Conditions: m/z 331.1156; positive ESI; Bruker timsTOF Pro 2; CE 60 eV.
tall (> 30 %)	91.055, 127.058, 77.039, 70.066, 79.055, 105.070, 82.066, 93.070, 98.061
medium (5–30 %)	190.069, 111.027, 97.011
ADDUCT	[M+H]+
NEUTRAL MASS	330.1072
PRECURSOR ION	C14H23N2O3S2+
FRAGMENTS	127.058 C7H11S+, 98.061 C5H8NO+, 82.066 C5H8N+, 70.066 C4H8N+
DIAGNOSTIC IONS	70.066 = pyrrolinium (proline/pyrrolidine immonium)
FORMULA	C14H22N2O3S2
RDBE	5
GROUPS	amide, sulfonamide, pyrrolidine, thiophene
SMILES	CC(C)(C)c1ccc(S(=O)(=O)N2CCC(C(=O)NC)C2)s1
